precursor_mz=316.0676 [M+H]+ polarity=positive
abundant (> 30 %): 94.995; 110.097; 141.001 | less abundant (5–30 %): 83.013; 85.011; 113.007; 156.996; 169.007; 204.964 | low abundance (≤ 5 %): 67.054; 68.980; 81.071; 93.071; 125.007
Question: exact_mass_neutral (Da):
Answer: 315.0599
Question: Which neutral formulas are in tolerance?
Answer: C11H17ClF2NO3P (+0.2 ppm), C13H17NO4S2 (+1.3 ppm), C8H9F4N5O4 (+4.0 ppm), C12H14ClN3O5 (-6.0 ppm), C11H16F3NO2S2 (+9.1 ppm); 62 CHNOPSFCl formulas within 10 ppm
Question: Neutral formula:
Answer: C13H17NO4S2
Question: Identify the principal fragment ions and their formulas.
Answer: 204.964 C6H5O4S2+; 141.001 C6H5O2S+; 113.007 C5H5OS+; 110.097 C7H12N+; 94.995 C5H3S+
Question: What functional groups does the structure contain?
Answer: carboxylic acid, sulfonamide, pyrrolidine, thiophene
Question: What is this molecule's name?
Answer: 3-methyl-5-{octahydrocyclopenta[c]pyrrole-2-sulfonyl}thiophene-2-carboxylic acid
Question: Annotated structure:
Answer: Cc1cc(S(=O)(=O)N2CC3CCCC3C2)sc1C(=O)O
Question: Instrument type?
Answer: Bruker timsTOF Pro 2
Question: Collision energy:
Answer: 40 eV
Question: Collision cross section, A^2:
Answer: 167.4
